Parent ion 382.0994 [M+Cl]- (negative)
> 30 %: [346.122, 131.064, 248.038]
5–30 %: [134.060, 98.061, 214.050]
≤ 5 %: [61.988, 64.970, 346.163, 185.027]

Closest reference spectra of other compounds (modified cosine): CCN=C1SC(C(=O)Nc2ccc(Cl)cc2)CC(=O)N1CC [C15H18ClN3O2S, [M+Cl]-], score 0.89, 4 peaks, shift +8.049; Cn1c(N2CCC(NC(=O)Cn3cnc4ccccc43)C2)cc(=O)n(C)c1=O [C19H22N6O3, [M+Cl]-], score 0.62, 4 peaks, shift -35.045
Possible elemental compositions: C14H25ClF3NOS (+0.7 ppm), C9H25N5O5S2 (+0.8 ppm), C17H21N3O3S (-1.0 ppm), C12H21F4N3O2S (+2.7 ppm), C19H22ClNO3 (+3.4 ppm); 35 CHNOPSFCl formulas within 5 ppm
Neutral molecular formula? C17H21N3O3S
Product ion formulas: 346.122 C17H20N3O3S-, 248.038 C12H10NO3S-, 214.050 C12H8NO3-, 98.061 C5H8NO-
SMILES: CCN=C1SC(CC(=O)Nc2ccc(C(C)=O)cc2)C(=O)N1CC
Instrument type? Orbitrap ID-X
Energy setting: merged NCE 15/20/60
